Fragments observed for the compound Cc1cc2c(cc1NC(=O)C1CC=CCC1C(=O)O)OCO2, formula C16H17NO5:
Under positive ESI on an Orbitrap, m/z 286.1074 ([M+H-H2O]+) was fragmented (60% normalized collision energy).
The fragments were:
Large: 150.0548 [C8H8NO2+]
Medium: 79.0539 [C6H7+], 81.0695 [C6H9+], 94.0648 [C6H8N+]
